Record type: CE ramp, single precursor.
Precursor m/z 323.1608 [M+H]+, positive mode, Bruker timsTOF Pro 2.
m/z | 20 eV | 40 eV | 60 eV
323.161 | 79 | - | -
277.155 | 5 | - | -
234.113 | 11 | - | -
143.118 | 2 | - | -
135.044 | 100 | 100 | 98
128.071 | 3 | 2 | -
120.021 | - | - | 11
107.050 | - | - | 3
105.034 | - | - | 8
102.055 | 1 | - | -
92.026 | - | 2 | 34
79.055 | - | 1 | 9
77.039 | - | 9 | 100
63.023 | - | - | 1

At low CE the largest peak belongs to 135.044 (C8H7O2+); by high CE, 77.039 (C6H5+) is largest.
Major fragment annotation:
234.113 C13H16NO3+; 135.044 C8H7O2+; 120.021 C7H4O2+; 92.026 C6H4O+; 77.039 C6H5+
Assigned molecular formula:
C16H22N2O5
Top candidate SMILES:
COc1ccccc1C(=O)N1CCOC(CN(C)CC(=O)O)C1
Compound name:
2-({[4-(2-methoxybenzoyl)morpholin-2-yl]methyl}(methyl)amino)acetic acid
